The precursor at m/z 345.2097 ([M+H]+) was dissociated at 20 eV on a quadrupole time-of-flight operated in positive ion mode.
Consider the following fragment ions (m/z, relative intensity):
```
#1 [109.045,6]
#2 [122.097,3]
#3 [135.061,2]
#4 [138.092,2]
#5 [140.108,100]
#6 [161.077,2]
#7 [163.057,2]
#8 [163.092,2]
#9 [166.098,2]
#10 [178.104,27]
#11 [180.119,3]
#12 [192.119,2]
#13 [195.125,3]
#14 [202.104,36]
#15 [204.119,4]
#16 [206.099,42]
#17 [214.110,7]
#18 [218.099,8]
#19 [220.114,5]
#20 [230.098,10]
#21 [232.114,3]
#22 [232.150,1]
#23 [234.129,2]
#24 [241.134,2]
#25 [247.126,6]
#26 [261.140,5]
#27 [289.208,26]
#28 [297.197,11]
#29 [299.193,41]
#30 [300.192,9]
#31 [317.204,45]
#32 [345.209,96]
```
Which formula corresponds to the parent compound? C19H25FN4O. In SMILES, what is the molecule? CC(C)CCn1cc(C(=O)N2CCCC2Cc2ccc(F)cc2)nn1. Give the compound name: 4-{2-[(4-fluorophenyl)methyl]pyrrolidine-1-carbonyl}-1-(3-methylbutyl)-1H-1,2,3-triazole.
